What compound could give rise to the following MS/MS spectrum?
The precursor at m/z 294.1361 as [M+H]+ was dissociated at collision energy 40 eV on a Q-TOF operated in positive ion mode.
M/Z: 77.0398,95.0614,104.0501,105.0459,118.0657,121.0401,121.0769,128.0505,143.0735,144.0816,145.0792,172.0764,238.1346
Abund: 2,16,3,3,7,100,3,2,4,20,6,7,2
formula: C16H15N5O
smiles: Cc1c(CC(=O)Nc2ccncc2)nnn1-c1ccccc1
